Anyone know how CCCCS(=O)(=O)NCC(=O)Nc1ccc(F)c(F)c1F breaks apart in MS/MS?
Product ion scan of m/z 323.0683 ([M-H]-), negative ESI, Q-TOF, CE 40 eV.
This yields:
  m/z (Th)  INTENSITY
  146.0226       1000
  156.0267        678
  154.0115        567
  183.0380        402
  181.0224        119
  106.0103         88
  129.0161         71
   63.9637         68
Ion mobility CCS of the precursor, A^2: 164.0
